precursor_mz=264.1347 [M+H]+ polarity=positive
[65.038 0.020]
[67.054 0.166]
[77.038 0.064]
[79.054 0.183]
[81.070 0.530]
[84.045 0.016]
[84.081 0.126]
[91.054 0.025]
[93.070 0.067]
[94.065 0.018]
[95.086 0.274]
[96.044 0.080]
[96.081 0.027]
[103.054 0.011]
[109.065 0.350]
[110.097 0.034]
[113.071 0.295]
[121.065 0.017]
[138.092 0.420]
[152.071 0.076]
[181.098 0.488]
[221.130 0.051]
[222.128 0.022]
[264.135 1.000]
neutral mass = 263.1270
formula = C13H17N3O3
fragments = 181.098 C9H13N2O2+; 138.092 C8H12NO+; 113.071 C5H9N2O+; 109.065 C7H9O+; 95.086 C7H11+; 81.070 C6H9+; 79.054 C6H7+; 67.054 C5H7+
groups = imide; urea
smiles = Cc1cc(CN2C(=O)CC3(CCCC3)NC2=O)no1
instrument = Bruker timsTOF Pro 2
collision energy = 20/40/60 eV combined
ccs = 158.2
